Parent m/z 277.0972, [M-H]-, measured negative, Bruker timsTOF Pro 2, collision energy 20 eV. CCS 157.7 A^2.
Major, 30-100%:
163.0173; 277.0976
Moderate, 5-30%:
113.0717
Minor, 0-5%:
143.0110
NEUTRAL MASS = 278.1042
FORMULA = C12H14F4N2O
SMILES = CC(CN)N(C)C(=O)c1cc(F)cc(C(F)(F)F)c1
